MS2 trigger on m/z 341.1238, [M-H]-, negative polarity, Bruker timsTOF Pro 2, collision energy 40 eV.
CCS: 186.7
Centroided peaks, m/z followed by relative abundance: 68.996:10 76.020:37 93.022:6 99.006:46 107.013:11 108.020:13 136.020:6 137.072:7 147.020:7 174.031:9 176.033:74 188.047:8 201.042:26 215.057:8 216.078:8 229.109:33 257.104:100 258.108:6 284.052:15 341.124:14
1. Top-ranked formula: C15H17F3N4O2
2. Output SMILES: CC(C)Cn1cc(NC(=O)c2ccc(OCC(F)(F)F)nc2)cn1
